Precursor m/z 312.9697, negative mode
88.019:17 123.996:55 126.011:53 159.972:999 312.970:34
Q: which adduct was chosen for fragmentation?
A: [M-H]-
Q: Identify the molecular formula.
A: C13H9Cl3N2O
Q: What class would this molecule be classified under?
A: Benzene and substituted derivatives / Halobenzenes
Q: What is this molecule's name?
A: Triclocarban
Q: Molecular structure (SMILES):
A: c1cc(Cl)ccc1NC(=O)Nc1ccc(Cl)c(Cl)c1
Q: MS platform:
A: Orbitrap ID-X, MSn scans merged into one pseudo-MS2
Q: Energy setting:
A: stepped or merged NCE 15/20/40/60
